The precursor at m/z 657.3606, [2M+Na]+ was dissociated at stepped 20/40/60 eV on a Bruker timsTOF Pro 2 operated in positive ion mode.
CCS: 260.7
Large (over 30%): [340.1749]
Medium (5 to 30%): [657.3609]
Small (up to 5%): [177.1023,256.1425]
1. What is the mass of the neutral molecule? 317.1852
2. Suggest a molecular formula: C16H23N5O2
3. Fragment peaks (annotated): 340.1749 C16H23N5NaO2+; 256.1425 C13H19N3NaO+; 177.1023 C10H13N2O+
4. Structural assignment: Cc1nc(C(C)(C)NC(=O)c2cc(C3CCCCC3)[nH]n2)no1
